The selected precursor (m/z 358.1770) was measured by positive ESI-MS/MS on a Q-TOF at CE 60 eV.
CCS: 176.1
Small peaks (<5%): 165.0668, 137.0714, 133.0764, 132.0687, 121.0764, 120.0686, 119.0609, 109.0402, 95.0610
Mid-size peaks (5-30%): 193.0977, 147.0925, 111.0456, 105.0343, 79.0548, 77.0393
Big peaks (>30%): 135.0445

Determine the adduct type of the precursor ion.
[M+H]+
exact_mass_neutral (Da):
357.1689
Formulas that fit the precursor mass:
C20H19N7 (-1.3 ppm), C22H22F3N (-2.0 ppm), C19H23N3O4 (+2.4 ppm), C10H22F3N9S (+7.4 ppm); 53 CHNOPSFCl formulas within 10 ppm
Formula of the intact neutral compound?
C19H23N3O4
Fragment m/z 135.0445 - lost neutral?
C11H17N3O2
Characteristic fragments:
135.0445 = methylenedioxybenzyl or methoxybenzoyl, 77.0393 = phenyl
SMILES:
CN(Cc1ccc2c(c1)OCO2)C(=O)C1CCCOC1c1nccn1C
What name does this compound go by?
(2R,3R)-N-[(1,3-dioxaindan-5-yl)methyl]-N-methyl-2-(1-methyl-1H-imidazol-2-yl)oxane-3-carboxamide
